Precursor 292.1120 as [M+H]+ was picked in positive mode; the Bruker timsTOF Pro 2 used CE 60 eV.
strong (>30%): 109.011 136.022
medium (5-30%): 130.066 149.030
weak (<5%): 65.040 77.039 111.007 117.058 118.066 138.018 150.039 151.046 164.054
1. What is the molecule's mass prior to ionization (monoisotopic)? 291.1041
2. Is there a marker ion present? 77.039 = phenyl
3. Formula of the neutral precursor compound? C14H17N3O2S
4. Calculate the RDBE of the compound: 8
5. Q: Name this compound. 4-[2-(3,4-dihydro-2H-1,4-benzothiazin-4-yl)acetyl]piperazin-2-one
6. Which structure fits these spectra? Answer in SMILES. O=C1CN(C(=O)CN2CCSc3ccccc32)CCN1
